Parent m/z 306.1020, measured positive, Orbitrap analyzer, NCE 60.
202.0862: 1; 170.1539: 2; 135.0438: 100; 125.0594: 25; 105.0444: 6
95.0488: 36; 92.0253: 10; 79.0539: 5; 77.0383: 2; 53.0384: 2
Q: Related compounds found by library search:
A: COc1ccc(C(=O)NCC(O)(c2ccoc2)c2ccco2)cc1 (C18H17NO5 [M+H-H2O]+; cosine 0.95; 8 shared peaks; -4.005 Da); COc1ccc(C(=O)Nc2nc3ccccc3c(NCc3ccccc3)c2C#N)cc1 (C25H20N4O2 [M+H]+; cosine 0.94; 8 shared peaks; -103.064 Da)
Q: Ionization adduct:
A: [M+H]+
Q: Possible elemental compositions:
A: C13H15N5O2S (+0.3 ppm), C7H21Cl2N7S (-2.9 ppm), C8H10F3N9O (-4.3 ppm), C11H22Cl2FNO3 (-4.4 ppm), C8H15F4N5OS (+4.5 ppm); 24 CHNOPSFCl formulas within 5 ppm
Q: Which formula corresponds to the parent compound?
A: C13H15N5O2S
Q: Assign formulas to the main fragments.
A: 135.0438 C8H7O2+; 95.0488 C6H7O+; 79.0539 C6H7+
Q: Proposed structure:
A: c1cc(OC)ccc1C(=O)N1CCSCC1c1nn[nH]n1
